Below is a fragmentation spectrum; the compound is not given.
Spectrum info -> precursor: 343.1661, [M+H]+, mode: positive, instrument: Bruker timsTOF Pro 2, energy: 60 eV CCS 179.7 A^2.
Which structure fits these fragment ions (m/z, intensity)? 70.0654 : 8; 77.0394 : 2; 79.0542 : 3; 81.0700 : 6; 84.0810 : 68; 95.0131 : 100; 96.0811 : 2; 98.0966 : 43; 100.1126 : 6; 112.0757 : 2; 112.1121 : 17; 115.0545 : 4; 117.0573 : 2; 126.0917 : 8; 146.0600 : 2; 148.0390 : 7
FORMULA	C19H22N2O4
SMILES	O=C(Nc1cccc(OCC(=O)N2CCCCCC2)c1)c1ccco1
